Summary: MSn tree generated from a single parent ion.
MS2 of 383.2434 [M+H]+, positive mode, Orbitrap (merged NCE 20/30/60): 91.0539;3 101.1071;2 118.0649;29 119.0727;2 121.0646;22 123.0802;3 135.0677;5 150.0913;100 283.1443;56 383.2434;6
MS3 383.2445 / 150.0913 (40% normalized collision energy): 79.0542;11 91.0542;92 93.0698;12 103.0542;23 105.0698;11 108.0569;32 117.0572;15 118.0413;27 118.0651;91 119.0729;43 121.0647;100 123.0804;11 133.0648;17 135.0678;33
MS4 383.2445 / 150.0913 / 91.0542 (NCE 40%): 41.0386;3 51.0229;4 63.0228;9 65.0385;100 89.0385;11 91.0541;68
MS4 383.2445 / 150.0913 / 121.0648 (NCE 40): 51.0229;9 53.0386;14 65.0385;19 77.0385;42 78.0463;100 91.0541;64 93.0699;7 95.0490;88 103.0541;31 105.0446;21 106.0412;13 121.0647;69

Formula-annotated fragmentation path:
C22H31N4O2+, minus C13H19N3O gives C9H12NO+, minus C2H5NO gives C7H7+
C22H31N4O2+, minus C13H19N3O gives C9H12NO+, minus CH3N gives C8H9O+
Formula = C22H30N4O2
Smiles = c1(NC(=O)NCC(c2ccc(OC)cc2)N2CCN(C)CC2)cccc(C)c1
